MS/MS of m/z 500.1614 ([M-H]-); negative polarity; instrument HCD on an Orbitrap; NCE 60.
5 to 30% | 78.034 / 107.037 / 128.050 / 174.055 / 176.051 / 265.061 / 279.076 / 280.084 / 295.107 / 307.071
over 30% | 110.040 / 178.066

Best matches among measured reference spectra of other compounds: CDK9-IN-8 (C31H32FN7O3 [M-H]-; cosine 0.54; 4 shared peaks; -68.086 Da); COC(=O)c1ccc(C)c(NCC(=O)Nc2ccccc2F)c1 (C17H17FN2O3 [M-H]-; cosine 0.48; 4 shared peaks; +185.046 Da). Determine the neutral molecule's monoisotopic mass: 501.1700. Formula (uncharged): C28H24FN3O5. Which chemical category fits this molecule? Organooxygen compounds / Ethers. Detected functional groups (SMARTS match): amide; methoxy; benzene ring; pyridine; aryl fluoride. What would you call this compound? Cabozantinib. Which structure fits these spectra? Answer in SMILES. COc1cc2nccc(Oc3ccc(NC(=O)C4(C(=O)Nc5ccc(F)cc5)CC4)cc3)c2cc1OC.
